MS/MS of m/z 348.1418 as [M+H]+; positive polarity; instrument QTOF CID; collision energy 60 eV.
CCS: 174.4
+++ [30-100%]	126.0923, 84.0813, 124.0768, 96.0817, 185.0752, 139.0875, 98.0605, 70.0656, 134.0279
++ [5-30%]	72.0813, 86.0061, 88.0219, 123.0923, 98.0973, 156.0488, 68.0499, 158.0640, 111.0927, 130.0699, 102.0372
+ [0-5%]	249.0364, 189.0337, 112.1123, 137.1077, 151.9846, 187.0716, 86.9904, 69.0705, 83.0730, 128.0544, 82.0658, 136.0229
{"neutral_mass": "347.1337", "fragments": "126.0923 C7H12NO+; 124.0768 C7H10NO+; 84.0813 C5H10N+", "formula": "C14H25N3O3S2", "rdbe": "4", "name": "1-{[4-(pyrrolidine-1-carbonyl)-1,3-thiazolidin-3-yl]sulfonyl}azepane", "smiles": "S(=O)(=O)(N1CCCCCC1)N1CSCC1C(=O)N1CCCC1"}
